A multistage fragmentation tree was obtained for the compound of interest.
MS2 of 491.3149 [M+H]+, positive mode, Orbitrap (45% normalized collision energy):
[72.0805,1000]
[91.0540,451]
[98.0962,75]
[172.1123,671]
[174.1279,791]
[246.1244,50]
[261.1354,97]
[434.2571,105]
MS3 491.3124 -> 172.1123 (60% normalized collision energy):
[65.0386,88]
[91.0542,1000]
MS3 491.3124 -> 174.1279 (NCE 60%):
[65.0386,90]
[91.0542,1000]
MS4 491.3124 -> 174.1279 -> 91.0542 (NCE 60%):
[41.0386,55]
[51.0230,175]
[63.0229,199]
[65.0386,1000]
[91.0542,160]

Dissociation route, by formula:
C28H39N6O2+ -(C16H25N5O2)-> C12H14N+
C28H39N6O2+ -(C16H23N5O2)-> C12H16N+ -(C5H9N)-> C7H7+
formula: C28H38N6O2
smiles: COc1cc2nc(N3CCCN(C)CC3)nc(NC3CCN(Cc4ccccc4)CC3)c2cc1OC
